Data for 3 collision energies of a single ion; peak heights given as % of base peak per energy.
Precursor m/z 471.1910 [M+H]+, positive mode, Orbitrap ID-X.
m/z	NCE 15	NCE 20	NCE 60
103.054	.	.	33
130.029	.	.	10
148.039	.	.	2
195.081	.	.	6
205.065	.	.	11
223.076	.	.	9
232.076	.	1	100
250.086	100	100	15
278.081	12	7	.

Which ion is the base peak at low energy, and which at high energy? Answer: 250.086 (C16H12NO2+) and 232.076 (C16H10NO+), respectively.
FRAGMENTS	278.081 C17H12NO3+, 250.086 C16H12NO2+, 232.076 C16H10NO+, 205.065 C15H9O+, 103.054 C8H7+
FORMULA	C28H26N2O5
SMILES	CCCCOC(=O)c1ccc(NC(=O)C(Cc2ccccc2)N2C(=O)c3ccccc3C2=O)cc1
